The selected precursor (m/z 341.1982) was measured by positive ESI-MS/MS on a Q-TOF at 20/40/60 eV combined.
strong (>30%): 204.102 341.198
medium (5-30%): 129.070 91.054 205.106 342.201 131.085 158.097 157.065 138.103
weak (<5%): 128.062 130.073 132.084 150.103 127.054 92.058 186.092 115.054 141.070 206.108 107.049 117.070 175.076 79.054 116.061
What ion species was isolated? [M+H]+. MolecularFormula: C19H24N4O2. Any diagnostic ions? 91.054 = benzyl/tropylium. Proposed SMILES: n12c(nnc1CN1CC(C(=O)O)C(c3ccccc3)C1)CCCCC2.
